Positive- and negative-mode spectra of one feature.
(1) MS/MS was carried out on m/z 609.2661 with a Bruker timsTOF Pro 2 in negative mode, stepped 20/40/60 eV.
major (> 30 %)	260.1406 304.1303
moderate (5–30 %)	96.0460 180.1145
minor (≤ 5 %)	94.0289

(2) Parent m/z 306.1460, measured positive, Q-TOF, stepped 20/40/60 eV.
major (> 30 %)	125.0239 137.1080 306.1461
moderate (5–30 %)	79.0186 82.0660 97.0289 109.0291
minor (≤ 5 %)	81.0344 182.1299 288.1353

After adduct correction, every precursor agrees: 305.1367 from 609.2661 as [2M-H]-; 305.1387 from 306.1460 as [M+H]+.
Molecular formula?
C15H19N3O4
Assign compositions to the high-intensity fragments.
from the [M+H]+ precursor, 137.1080 C8H13N2+, 125.0239 C6H5O3+, 97.0289 C5H5O2+, 82.0660 C5H8N+, 79.0186 C5H3O+
Connectivity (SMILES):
Cc1nn(C)c(C)c1C(C)C(=O)NCc1ccc(C(=O)O)o1
Can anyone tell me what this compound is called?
5-{[2-(1,3,5-trimethyl-1H-pyrazol-4-yl)propanamido]methyl}furan-2-carboxylic acid
